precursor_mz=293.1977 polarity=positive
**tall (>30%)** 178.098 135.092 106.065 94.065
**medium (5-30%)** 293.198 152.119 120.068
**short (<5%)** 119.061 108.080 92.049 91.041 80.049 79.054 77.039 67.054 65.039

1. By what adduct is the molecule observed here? [M+H]+
2. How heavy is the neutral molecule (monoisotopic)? 292.1899
3. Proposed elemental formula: C15H24N4O2
4. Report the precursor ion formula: C15H25N4O2+
5. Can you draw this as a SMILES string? COCC(NC(=O)NCc1cccc(N(C)C)n1)C1CC1
6. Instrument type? Bruker timsTOF Pro 2
7. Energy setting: stepped 20/40/60 eV
8. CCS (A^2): 170.6
